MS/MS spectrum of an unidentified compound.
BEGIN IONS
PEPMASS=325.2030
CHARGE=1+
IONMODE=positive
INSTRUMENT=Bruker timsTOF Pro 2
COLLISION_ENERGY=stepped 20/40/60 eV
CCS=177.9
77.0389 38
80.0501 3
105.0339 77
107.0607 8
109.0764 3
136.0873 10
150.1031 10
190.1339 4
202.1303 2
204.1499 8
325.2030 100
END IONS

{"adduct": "[M+H]+", "formula": "C19H24N4O", "smiles": "Cc1cnc(C)c(N2CCCC(CNC(=O)c3ccccc3)C2)n1", "name": "N-{[1-(3,6-dimethylpyrazin-2-yl)piperidin-3-yl]methyl}benzamide"}
